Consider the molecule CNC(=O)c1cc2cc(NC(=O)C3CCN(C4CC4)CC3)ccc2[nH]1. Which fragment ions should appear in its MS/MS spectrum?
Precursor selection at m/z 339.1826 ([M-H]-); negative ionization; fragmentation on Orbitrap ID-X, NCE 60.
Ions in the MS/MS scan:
130.0530:54 (C8H6N2-), 131.0608:100 (C8H7N2-), 143.0608:13 (C9H7N2-), 157.0400:51 (C9H5N2O-), 170.0480:9 (C10H6N2O-), 185.0716:6 (C11H9N2O-), 211.0867:6 (C13H11N2O-), 254.1292:48 (C15H16N3O-).
